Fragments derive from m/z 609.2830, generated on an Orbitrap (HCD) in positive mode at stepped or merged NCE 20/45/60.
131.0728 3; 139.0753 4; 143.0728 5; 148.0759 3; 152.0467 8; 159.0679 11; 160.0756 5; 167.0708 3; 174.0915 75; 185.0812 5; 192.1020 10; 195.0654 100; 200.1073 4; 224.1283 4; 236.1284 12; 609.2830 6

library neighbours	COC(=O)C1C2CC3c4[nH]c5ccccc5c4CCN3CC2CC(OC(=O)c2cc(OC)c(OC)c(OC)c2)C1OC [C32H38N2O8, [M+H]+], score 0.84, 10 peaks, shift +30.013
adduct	[M+H]+
neutral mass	608.2734
candidate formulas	C33H40N2O9 (+3.9 ppm), C33H43F3O5S (-4.3 ppm), C34H39ClF2N4O2 (+4.5 ppm); 275 CHNOPSFCl formulas within 5 ppm
formula	C33H40N2O9
fragments	236.1284 C13H18NO3+; 195.0654 C10H11O4+; 192.1020 C11H14NO2+; 174.0915 C11H12NO+; 159.0679 C10H9NO+
groups	ester, methoxy, tertiary amine, benzene ring, indole, piperidine
smiles	COC(=O)C1C2CC3c4[nH]c5cc(OC)ccc5c4CCN3CC2CC(OC(=O)c2cc(OC)c(OC)c(OC)c2)C1OC
name	reserpine
main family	Apocynaceae
